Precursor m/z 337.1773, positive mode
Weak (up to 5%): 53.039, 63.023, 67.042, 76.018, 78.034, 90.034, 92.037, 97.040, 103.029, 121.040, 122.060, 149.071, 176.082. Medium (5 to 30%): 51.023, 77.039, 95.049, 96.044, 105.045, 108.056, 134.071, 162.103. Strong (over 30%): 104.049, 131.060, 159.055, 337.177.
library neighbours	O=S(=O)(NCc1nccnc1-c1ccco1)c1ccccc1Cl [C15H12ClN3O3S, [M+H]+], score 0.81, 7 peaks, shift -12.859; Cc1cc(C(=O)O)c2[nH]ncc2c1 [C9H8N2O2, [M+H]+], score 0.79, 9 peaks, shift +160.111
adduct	[M+H]+
candidate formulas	C20H23F3O (-0.2 ppm), C18H20N6O (+0.5 ppm), C16H29ClO5 (-1.0 ppm), C17H33ClS2 (-3.6 ppm), C17H24N2O5 (+4.5 ppm); 21 CHNOPSFCl formulas within 5 ppm
formula	C18H20N6O
smiles	Cc1cnc2cc(C(=O)NC3CCCN(c4ncccn4)C3)ccn12
instrument	Orbitrap ID-X, MSn scans merged into one pseudo-MS2
collision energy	stepped or merged NCE 20/40/45/60
